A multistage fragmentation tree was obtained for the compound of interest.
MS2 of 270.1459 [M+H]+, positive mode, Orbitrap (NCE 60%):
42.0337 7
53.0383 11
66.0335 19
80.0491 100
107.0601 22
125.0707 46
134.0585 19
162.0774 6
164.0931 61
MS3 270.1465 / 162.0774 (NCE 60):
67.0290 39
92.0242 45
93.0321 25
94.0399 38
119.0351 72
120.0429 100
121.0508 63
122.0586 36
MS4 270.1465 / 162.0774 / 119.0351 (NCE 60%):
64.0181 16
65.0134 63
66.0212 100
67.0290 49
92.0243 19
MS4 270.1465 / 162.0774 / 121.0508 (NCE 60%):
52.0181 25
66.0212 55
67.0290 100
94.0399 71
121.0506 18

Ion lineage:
C13H16N7+, minus C6H8N2 gives C7H8N5+, minus C2H5N gives C5H3N4+
C13H16N7+, minus C6H8N2 gives C7H8N5+, minus C2H3N gives C5H5N4+
{"formula": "C13H15N7", "smiles": "Cc1cnc(Cn2cnc3c(N(C)C)ncnc32)cn1"}
